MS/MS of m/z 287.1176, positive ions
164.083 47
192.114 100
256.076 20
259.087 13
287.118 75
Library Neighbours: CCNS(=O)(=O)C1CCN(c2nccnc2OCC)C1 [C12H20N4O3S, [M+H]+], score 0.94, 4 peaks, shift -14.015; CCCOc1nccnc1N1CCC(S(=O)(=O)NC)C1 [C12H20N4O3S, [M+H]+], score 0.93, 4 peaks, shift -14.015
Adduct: [M+H]+
Candidate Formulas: C11H18N4O3S (+1.3 ppm), C9H23N2O4PS (-4.5 ppm), C17H19O2P (-6.8 ppm), C12H19N2O4P (+7.3 ppm); 33 CHNOPSFCl formulas within 10 ppm
Formula: C11H18N4O3S
Rdbe: 5
Groups: sulfonamide, pyrrolidine
Name: 1-(3-ethoxypyrazin-2-yl)-N-methylpyrrolidine-3-sulfonamide
Smiles: C1C(S(=O)(=O)NC)CCN1c1nccnc1OCC
Instrument: Bruker timsTOF Pro 2
Collision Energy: 20 eV
Ccs: 161.0
